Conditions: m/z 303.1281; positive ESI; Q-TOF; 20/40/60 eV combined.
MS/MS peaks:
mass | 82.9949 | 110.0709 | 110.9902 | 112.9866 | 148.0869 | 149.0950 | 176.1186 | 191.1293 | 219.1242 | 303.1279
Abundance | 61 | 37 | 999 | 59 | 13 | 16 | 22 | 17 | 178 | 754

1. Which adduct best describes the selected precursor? [M+H]+
2. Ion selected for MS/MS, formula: C15H19N4OS+
3. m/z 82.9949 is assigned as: C4H3S+
4. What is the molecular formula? C15H18N4OS
5. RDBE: 9
6. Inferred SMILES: s1cccc1C(=O)N1CCC(c2nnc3n2CCC3)CC1
7. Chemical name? 4-{5H,6H,7H-pyrrolo[2,1-c][1,2,4]triazol-3-yl}-1-(thiophene-2-carbonyl)piperidine
